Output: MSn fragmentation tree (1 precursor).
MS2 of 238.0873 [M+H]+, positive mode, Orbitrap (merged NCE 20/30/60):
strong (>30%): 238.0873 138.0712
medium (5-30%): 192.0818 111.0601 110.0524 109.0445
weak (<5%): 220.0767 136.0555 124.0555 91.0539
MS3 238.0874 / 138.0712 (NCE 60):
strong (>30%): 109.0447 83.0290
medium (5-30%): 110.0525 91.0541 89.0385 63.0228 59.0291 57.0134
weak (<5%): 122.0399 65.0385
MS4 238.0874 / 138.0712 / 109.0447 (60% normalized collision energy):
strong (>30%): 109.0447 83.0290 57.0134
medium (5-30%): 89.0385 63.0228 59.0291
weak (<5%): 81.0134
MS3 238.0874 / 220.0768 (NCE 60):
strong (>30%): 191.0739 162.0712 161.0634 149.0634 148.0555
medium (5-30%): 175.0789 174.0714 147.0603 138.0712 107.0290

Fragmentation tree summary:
C12H13FNO3+, minus C4H4O3 gives C8H9FN+, minus CH3N gives C7H6F+
C12H13FNO3+, minus H2O gives C12H11FNO2+
{"formula": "C12H12FNO3", "smiles": "C1(=O)CC(C(=O)O)CN1c1ccc(C)c(F)c1"}
